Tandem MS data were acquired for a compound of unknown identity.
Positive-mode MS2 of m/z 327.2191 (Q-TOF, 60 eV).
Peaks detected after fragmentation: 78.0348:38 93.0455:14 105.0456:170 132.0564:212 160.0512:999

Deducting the [M+H]+ adduct from the precursor gives 327.2191 - 1.0073 = 326.2118 Da.
Accurate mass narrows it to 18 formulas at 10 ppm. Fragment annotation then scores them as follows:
C16H27FN4O2 +0.1 ppm, 100%
C17H31N2O2P -1.5 ppm, 100%
C18H31ClN2O -2.0 ppm, 88%
C19H26N4O +3.6 ppm, 100%
C14H26F4N4 +7.6 ppm, 70%
Equal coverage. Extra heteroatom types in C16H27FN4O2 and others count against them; C19H26N4O stands (+3.6 ppm, RDBE 9).
How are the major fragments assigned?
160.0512 C8H6N3O+, loss of C11H21N
132.0564 C7H6N3+, loss of C12H21NO
78.0348 C5H4N+, loss of C14H23N3O
Annotation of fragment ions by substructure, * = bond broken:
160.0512 *C(=O)c1cnn2ccc(C)nc12
132.0564 *c1cnn2ccc(C)nc12
Note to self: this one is Cc1ccn2ncc(C(=O)N3CCCC4(CCCCC4)CC3)c2n1, C19H26N4O.
